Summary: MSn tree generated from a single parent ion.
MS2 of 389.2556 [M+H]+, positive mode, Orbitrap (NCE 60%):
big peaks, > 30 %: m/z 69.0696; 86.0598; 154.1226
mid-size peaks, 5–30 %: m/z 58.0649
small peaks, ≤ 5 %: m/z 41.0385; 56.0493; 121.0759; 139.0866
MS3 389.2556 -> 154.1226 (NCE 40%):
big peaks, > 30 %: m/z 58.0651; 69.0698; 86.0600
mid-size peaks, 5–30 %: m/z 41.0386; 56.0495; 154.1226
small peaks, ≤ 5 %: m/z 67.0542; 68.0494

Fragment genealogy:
C21H33N4O3+ -(C12H17N3O2)-> C9H16NO+
1. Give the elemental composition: C21H32N4O3
2. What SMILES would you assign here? c1cnc(N(C)C)c(OC2CCN(C(=O)C3COCCN3CC3CCC3)C2)c1
